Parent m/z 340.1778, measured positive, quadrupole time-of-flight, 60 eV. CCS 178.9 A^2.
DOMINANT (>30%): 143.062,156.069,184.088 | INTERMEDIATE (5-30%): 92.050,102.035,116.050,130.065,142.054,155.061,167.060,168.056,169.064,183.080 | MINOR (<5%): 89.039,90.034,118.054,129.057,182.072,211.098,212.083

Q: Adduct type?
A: [M+H]+
Q: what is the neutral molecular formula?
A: C18H21N5O2
Q: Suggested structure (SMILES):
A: Cc1ccc(Nc2cccc(C(=O)NC3CCC(=O)NC3C)c2)nn1
